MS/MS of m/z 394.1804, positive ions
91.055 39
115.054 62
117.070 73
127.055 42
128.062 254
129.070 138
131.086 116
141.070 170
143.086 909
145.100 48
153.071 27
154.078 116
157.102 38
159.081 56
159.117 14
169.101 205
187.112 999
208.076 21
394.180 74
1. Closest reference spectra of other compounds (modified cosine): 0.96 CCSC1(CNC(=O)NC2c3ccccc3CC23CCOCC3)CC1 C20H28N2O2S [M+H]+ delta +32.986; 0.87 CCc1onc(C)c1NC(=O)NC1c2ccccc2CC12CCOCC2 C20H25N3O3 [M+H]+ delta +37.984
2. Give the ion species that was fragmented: [M+H]+
3. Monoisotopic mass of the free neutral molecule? 393.1722
4. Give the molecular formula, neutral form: C19H27N3O4S
5. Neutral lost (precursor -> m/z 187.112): C6H13N3O3S
6. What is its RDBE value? 8
7. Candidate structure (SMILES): NS(=O)(=O)N1CCC(C(=O)NC2c3ccccc3CC23CCOCC3)CC1
8. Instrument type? Bruker timsTOF Pro 2
9. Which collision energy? stepped 20/40/60 eV
10. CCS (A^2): 185.1
